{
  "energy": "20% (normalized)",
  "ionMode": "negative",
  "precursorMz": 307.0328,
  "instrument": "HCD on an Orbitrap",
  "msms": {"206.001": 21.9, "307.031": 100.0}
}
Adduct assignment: [M-H]-. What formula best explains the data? C12H12N4O2S2. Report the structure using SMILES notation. CCCc1nnc(NC2=NS(=O)(=O)c3ccccc32)s1.
